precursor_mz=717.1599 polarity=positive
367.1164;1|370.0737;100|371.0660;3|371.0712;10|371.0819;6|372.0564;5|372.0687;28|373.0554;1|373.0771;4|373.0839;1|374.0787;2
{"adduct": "[2M+Na]+", "formula": "C17H15ClFN3O2", "instrument": "Bruker timsTOF Pro 2", "collision_energy": "40 eV", "ccs": "258.0"}
